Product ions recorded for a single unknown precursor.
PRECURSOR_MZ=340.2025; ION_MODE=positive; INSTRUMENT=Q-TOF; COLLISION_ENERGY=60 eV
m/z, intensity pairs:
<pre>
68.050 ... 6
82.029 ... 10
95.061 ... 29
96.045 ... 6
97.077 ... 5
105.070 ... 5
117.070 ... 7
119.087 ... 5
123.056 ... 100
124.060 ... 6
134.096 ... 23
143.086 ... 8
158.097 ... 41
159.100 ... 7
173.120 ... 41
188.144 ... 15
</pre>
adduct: [M+H]+
formula: C20H25N3O2
smiles: [nH]1c(C)c(C)nc(C(=O)N2CCc3cc(C(C)(C)C)ccc3C2)c1=O
name: 3-(6-tert-butyl-1,2,3,4-tetrahydroisoquinoline-2-carbonyl)-5,6-dimethyl-1,2-dihydropyrazin-2-one
